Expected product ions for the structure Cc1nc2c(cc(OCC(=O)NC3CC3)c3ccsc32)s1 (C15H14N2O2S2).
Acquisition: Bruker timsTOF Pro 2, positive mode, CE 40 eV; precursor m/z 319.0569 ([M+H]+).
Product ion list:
High (30-100%): 222.004 [C10H8NOS2+], 220.997 [C10H7NOS2+]. Mid (5-30%): 234.004 [C11H8NOS2+], 219.989 [C10H6NOS2+], 191.995 [C9H6NS2+], 180.978, 151.976. Low (0-5%): 319.059 [C15H15N2O2S2+], 206.009 [C10H8NS2+], 193.002 [C9H7NS2+].
CCS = 176.6
